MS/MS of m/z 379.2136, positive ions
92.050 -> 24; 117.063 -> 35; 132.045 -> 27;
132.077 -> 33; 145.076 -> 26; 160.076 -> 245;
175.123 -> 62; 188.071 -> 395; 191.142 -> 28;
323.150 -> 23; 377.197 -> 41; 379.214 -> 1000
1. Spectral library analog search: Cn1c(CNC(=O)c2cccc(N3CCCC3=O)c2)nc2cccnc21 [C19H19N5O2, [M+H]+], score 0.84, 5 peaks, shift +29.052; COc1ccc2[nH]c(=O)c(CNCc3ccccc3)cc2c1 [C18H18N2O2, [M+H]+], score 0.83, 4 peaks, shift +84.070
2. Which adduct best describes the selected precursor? [M+H]+
3. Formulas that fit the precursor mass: C22H26N4O2 (+2.0 ppm), C17H24F2N8 (-7.6 ppm), C27H26N2 (-8.7 ppm); 52 CHNOPSFCl formulas within 10 ppm
4. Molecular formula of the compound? C22H26N4O2
5. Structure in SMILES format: O=C(NCc1ccnc(N2CCCCC2)c1)c1cccc(N2CCCC2=O)c1
6. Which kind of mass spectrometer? Bruker timsTOF Pro 2
7. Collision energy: stepped 20/40/60 eV
8. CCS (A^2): 196.5
